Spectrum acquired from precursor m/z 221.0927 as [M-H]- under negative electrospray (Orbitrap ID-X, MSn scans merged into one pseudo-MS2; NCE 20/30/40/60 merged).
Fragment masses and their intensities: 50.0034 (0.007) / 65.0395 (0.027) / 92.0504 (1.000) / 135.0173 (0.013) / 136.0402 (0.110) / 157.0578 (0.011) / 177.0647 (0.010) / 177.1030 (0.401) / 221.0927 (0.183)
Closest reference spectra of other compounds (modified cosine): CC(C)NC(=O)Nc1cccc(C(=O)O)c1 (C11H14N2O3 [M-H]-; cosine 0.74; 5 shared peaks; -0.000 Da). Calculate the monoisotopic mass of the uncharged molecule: 222.1004. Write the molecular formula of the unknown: C11H14N2O3. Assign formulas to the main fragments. 177.1030 C10H13N2O-, 136.0402 C7H6NO2-, 92.0504 C6H6N-. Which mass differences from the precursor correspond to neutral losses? CO2 (carbon dioxide) to 177.1030. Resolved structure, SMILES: CC(C)NC(=O)Nc1ccc(C(=O)O)cc1.
